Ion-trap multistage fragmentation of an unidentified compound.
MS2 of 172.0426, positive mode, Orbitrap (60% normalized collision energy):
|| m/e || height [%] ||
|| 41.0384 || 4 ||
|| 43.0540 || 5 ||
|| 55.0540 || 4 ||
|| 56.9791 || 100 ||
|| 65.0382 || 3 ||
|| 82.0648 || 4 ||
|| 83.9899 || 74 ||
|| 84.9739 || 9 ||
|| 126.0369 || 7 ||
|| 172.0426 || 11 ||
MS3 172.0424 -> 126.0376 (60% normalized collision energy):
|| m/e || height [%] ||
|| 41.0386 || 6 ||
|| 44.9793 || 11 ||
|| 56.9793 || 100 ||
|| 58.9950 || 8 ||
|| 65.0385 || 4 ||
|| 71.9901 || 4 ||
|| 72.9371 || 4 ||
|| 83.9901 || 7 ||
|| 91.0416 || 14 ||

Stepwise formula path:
C7H10NO2S+ -(CH2O2)-> C6H8NS+
1. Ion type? [M+H]+
2. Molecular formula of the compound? C7H9NO2S
3. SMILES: CC(C)c1nc(C(=O)O)cs1
